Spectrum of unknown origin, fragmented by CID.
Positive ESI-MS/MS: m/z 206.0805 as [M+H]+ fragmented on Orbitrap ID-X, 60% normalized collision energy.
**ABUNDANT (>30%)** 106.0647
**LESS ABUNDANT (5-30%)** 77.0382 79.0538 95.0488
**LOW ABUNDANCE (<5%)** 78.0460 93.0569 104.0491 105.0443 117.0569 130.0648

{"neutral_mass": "205.0739", "precursor_ion": "C11H12NO3+", "fragments": "106.0647 C7H8N+; 79.0538 C6H7+; 77.0382 C6H5+", "diagnostic_ions": "77.0382 = phenyl", "formula": "C11H11NO3", "rdbe": "7", "groups": "carboxylic acid; lactam; benzene ring", "smiles": "O=C(O)C1CC(=O)N(c2ccccc2)C1"}
